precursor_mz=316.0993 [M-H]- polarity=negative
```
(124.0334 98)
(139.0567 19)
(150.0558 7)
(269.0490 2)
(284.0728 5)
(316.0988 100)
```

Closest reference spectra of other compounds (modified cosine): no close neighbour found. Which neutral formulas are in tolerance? C9H18ClF2N5O3 (-0.1 ppm), C17H16FNO4 (+0.8 ppm), C15H13F2N5O (-7.1 ppm), C13H12FN7O2 (+9.2 ppm); 54 CHNOPSFCl formulas within 10 ppm. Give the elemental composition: C17H16FNO4. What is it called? methyl 4-[2-(3-fluoro-4-methoxyphenyl)acetamido]benzoate. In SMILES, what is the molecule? COC(=O)c1ccc(NC(=O)Cc2ccc(OC)c(F)c2)cc1. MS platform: Bruker timsTOF Pro 2. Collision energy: 20 eV. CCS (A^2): 192.1.
